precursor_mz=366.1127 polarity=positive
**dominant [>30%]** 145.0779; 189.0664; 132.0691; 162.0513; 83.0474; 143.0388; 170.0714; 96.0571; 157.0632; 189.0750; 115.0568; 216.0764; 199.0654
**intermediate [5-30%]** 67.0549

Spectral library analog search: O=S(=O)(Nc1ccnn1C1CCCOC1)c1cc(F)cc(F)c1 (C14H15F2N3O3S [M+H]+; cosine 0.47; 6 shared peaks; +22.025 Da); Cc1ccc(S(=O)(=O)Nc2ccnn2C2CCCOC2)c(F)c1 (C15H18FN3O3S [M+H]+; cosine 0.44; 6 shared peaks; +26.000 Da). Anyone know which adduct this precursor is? [M+H]+. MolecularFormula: C16H19N3O5S. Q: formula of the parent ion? C16H20N3O5S+. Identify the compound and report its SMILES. Cc1cc(S(=O)(=O)Nc2ccn(C3CCOCC3)n2)ccc1C(=O)O. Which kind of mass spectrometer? Bruker timsTOF Pro 2. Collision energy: 60 eV. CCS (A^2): 185.8.
